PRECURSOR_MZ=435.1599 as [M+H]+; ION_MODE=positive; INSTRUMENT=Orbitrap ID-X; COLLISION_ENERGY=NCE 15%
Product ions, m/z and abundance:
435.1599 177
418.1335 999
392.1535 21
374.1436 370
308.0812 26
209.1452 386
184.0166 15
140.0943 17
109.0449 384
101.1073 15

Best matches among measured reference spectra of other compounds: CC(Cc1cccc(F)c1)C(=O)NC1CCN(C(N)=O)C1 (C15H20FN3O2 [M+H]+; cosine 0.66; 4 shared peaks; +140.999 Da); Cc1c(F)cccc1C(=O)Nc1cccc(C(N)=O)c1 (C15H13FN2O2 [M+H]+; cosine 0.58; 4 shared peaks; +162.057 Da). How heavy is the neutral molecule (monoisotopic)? 434.1521. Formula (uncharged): C21H24ClFN4O3. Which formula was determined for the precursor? C21H25ClFN4O3+. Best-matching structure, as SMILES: CC1CN(Cc2ccc(F)cc2)CCN1C(=O)COc1ccc(Cl)cc1NC(N)=O.
